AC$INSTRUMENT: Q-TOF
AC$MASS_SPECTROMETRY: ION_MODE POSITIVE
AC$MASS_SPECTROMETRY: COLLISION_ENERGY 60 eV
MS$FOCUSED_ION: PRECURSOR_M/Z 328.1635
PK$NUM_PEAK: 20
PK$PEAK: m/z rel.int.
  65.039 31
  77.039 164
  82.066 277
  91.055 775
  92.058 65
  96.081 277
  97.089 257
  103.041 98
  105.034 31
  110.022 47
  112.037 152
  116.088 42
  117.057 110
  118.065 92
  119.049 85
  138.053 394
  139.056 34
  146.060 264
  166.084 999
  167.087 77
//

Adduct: [M+H]+
Neutral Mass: 327.1558
Formula: C16H20F3N3O
Fragments: 166.084 C7H11F3N+; 146.060 C9H8NO+; 138.053 C5H7F3N+; 97.089 C6H11N+; 96.081 C6H10N+; 91.055 C7H7+; 82.066 C5H8N+; 77.039 C6H5+
Diagnostic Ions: 91.055 = benzyl/tropylium, 77.039 = phenyl
Name: 2-methoxy-5-({[1-methyl-6-(trifluoromethyl)piperidin-3-yl]amino}methyl)benzonitrile
Smiles: COc1ccc(CNC2CCC(C(F)(F)F)N(C)C2)cc1C#N
